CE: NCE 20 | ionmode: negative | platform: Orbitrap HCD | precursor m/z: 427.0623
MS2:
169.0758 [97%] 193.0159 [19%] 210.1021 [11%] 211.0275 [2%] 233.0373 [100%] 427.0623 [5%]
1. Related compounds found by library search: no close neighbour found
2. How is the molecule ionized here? [M-H]-
3. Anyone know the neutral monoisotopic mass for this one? 428.0710
4. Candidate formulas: C13H22ClN4O6PS (+2.2 ppm), C10H21Cl2F2N6O4P (-2.6 ppm), C20H17ClN4O3S (-3.3 ppm); 155 CHNOPSFCl formulas within 5 ppm
5. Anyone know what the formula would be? C20H17ClN4O3S
